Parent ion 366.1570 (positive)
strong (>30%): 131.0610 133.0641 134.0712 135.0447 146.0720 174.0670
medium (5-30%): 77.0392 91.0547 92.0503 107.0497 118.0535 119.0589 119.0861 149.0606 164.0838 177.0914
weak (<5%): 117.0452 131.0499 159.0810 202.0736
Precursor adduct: [M+H]+
Elemental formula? C19H19N5O3
Exercise: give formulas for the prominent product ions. 177.0914 C11H13O2+, 149.0606 C9H9O2+, 135.0447 C8H7O2+, 133.0641 C9H9O+, 119.0861 C9H11+, 107.0497 C7H7O+, 91.0547 C7H7+, 77.0392 C6H5+
Predicted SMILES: CC1(C)Cc2cccc(OCC(=O)Nc3cccc(-n4cnnn4)c3)c2O1
Instrument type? Bruker timsTOF Pro 2
Which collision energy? 40 eV
CCS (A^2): 198.9
